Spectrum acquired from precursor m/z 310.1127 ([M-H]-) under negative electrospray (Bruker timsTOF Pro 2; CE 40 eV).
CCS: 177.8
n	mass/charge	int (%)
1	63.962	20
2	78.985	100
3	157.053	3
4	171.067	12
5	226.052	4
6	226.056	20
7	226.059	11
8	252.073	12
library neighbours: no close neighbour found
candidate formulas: C15H21NO4S (+2.7 ppm), C16H22FNS2 (+7.1 ppm), C12H17N5O5 (-9.6 ppm); 35 CHNOPSFCl formulas within 10 ppm
formula: C15H21NO4S
fragments: 252.073 C12H14NO3S-, 226.056 C10H12NO3S-, 78.985 CH3O2S-, 63.962 O2S-
rdbe: 6
smiles: CCc1ccc(C(=O)NC2CC(C)(O)C2)cc1S(C)(=O)=O
